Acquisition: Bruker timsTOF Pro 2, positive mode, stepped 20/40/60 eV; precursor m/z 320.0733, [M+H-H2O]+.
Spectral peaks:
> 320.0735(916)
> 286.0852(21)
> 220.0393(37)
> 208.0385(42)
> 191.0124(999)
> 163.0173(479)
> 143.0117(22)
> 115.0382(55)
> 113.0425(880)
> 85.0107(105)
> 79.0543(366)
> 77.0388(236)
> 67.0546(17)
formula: C14H15F4NO2S
smiles: O=C(NCC1(O)CCSCC1)c1cccc(C(F)(F)F)c1F
